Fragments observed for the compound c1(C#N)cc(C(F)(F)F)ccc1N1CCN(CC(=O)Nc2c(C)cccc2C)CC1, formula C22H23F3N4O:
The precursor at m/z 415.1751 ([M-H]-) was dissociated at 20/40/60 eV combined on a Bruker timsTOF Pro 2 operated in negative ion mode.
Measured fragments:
+++ (over 30%): 415.176 [C22H22F3N4O-] 185.034 [C8H4F3N2-] 268.107 [C13H13F3N3-]. ++ (5 to 30%): 165.027 [C8H3F2N2-] 203.119 [C12H15N2O-] 192.051 [C10H6F2N2-] 211.049 [C10H6F3N2-] 120.081 [C8H10N-]. + (up to 5%): 294.087 [C14H11F3N3O-] 198.042 [C9H5F3N2-] 145.021 [C8H2FN2-].
Collision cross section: 201.3
